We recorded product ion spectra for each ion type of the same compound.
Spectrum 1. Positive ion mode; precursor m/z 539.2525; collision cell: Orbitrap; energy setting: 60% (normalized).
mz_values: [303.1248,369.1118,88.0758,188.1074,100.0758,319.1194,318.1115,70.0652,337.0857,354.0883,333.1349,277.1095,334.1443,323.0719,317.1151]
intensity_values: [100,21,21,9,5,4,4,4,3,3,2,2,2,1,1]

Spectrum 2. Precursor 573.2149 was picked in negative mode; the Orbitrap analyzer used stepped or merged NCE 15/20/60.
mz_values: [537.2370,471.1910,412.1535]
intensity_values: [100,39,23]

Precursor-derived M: 538.2452 from 539.2525 as [M+H]+; 538.2455 from 573.2149 as [M+Cl]-.
State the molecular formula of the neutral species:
C28H35ClN6O3
Annotate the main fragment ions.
from the [M+H]+ precursor, 369.1118 C19H18ClN4O2+; 303.1248 C18H15N4O+; 188.1074 C12H14NO+; 100.0758 C5H10NO+; 88.0758 C4H10NO+
Putative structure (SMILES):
COc1c(Nc2ncc(Cl)c(NC3C4C=CC(C4)C3C(N)=O)n2)ccc2c1CCC(N1CCOCC1)CC2
